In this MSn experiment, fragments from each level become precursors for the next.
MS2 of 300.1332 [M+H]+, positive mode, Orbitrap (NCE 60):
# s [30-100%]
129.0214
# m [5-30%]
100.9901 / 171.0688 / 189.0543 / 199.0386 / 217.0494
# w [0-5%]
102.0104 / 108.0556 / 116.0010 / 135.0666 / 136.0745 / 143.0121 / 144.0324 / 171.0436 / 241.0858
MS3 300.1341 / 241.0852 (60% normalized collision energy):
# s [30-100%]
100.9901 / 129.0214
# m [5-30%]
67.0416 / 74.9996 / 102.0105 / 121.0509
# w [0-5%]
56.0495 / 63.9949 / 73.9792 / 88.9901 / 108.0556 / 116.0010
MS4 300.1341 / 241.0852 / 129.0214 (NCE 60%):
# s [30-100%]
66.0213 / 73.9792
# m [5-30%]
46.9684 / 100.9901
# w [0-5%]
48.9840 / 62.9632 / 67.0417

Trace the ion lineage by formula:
C11H19ClN7O+, minus CH5N3 gives C10H14ClN4O+
{"formula": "C11H18ClN7O", "class": "Organoheterocyclic compounds > Diazines > Pyrazines", "name": "EIPA", "smiles": "CCN(c1nc(N)c(C(=O)N=C(N)N)nc1Cl)C(C)C"}
